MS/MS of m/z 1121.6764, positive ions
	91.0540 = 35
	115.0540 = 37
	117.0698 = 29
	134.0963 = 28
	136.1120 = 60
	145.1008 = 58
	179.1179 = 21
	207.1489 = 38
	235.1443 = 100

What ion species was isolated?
[M+H]+
Molecular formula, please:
C62H84N14O6
Formula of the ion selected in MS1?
C62H85N14O6+
Major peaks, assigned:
235.1443 C13H19N2O2+; 179.1179 C10H15N2O+; 91.0540 C7H7+
Loss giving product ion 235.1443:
C49H66N12O4
Count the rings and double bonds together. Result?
28
2D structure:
CNC(C)C(=O)NC1CCCCC2CCC(C(=O)NC(c3ccccc3)c3cn(CCCCc4ccc(CCCCn5cc(C(NC(=O)C6CCC7CCCCC(NC(=O)C(C)NC)C(=O)N76)c6ccccc6)nn5)cc4)nn3)N2C1=O
Instrument:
Orbitrap ID-X, MSn scans merged into one pseudo-MS2
CE:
merged NCE 20/30/40/60
